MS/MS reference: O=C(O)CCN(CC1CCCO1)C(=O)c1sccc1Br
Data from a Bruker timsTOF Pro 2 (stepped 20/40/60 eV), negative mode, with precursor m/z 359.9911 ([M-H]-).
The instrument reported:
m_z = [78.920,160.907,287.971,359.992];
i = [41,100,15,8];
ann = ["Br-","C4H2BrS-","C10H11BrNO2S-","C13H15BrNO4S-"]
